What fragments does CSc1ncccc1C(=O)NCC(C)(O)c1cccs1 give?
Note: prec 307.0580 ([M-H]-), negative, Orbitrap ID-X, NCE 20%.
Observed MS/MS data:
STRONG (30-100%) | 133.0400, 175.0503, 223.0535
MEDIUM (5-30%) | 46.9955, 82.9954, 307.0568
WEAK (0-5%) | 98.0241
